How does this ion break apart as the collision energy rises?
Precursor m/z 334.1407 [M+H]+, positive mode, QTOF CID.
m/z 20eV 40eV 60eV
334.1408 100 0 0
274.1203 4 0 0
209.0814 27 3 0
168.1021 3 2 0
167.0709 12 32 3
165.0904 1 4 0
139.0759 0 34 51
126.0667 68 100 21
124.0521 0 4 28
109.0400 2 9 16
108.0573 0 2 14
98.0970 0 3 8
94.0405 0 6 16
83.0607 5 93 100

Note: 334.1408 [C16H20N3O5+] is the top peak at low CE, replaced by 83.0607 [C4H7N2+] once the energy is high.
Question: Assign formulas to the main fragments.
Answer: 209.0814 C11H13O4+; 167.0709 C9H11O3+; 139.0759 C8H11O2+; 126.0667 C5H8N3O+; 124.0521 C5H6N3O+; 109.0400 C5H5N2O+; 108.0573 C5H6N3+; 94.0405 C4H4N3+
Question: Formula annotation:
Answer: C16H19N3O5
Question: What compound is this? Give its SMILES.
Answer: COc1ccc(C(CC(=O)O)NC(=O)c2ccnn2C)cc1OC
